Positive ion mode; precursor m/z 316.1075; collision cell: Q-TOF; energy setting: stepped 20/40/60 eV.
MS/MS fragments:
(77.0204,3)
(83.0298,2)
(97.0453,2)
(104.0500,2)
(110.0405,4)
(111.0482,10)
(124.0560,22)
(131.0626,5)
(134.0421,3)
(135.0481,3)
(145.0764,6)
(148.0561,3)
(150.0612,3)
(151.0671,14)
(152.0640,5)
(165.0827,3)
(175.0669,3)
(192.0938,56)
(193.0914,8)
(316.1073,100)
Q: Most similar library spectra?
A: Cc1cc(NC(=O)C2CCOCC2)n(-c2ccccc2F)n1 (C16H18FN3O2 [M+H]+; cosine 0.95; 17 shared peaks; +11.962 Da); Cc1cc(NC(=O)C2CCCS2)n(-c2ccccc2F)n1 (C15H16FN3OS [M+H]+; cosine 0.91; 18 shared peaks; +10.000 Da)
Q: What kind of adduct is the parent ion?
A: [M+H]+
Q: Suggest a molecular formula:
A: C14H13F4N3O
Q: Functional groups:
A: amide, benzene ring, pyrazole, trifluoromethyl, aryl fluoride
Q: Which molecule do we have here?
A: 4,4,4-trifluoro-N-[1-(2-fluorophenyl)-3-methyl-1H-pyrazol-5-yl]butanamide
Q: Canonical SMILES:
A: Cc1cc(NC(=O)CCC(F)(F)F)n(-c2ccccc2F)n1
